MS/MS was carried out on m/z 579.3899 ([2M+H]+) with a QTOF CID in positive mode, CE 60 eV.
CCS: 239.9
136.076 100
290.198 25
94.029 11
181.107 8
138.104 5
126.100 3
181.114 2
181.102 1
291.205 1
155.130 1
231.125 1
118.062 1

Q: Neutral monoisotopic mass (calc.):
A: 289.1903
Q: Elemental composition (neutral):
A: C15H23N5O
Q: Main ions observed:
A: 290.198 C15H24N5O+; 181.107 C8H13N4O+; 138.104 C7H12N3+; 136.076 C8H10NO+; 94.029 C5H4NO+
Q: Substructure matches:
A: amide
Q: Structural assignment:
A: CC(C)c1nnc(CNC(=O)c2cccn2C(C)C)n1C
Q: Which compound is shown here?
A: N-{[4-methyl-5-(propan-2-yl)-4H-1,2,4-triazol-3-yl]methyl}-1-(propan-2-yl)-1H-pyrrole-2-carboxamide
